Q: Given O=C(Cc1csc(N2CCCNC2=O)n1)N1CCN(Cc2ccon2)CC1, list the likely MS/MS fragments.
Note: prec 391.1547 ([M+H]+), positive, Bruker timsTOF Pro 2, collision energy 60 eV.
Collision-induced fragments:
30-100%: 168.059 [C7H10N3S+]; 196.055 [C8H10N3OS+]; 99.092 [C5H11N2+]; 124.087 [C6H10N3+]
5-30%: 140.028 [C5H6N3S+]; 224.050; 153.049 [C7H9N2S+]; 125.017 [C5H5N2S+]; 70.066 [C4H8N+]; 153.011 [C6H5N2OS+]; 152.082 [C7H10N3O+]; 123.080
Collision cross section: 195.1
